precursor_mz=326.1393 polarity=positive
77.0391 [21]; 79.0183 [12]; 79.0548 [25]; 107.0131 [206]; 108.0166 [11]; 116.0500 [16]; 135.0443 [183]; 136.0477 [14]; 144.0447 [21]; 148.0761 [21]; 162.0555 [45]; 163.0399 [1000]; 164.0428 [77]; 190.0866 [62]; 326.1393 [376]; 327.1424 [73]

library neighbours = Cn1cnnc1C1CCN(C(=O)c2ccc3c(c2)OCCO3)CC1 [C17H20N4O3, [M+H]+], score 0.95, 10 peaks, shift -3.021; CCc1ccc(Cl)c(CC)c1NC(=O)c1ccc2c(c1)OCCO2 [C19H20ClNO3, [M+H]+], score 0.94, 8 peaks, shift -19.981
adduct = [M+H]+
neutral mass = 325.1314
formula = C19H19NO4
fragments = 190.0866 C11H12NO2+, 163.0399 C9H7O3+, 162.0555 C9H8NO2+, 135.0443 C8H7O2+, 107.0131 C6H3O2+
smiles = CC1CCN(C(=O)c2ccc3c(c2)OCCO3)c2c(O)cccc21
instrument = Bruker timsTOF Pro 2
collision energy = 20/40/60 eV combined
ccs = 173.9
